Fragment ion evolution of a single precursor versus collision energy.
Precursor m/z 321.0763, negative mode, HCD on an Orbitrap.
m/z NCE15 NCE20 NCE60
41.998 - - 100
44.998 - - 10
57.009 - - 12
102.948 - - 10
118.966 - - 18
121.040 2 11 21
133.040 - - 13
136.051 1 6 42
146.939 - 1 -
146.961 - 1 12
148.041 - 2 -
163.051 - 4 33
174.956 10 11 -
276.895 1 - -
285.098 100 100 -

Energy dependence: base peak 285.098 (C14H13N4O3-) at low CE -> 41.998 (CNO-) at high CE.
Adduct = [M+Cl]-
Fragments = 285.098 C14H13N4O3-; 41.998 CNO-
Formula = C14H14N4O3
Name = Pyridoxal isonicotinoyl hydrazone
Smiles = Cc1ncc(CO)c(C=NNC(=O)c2ccncc2)c1O
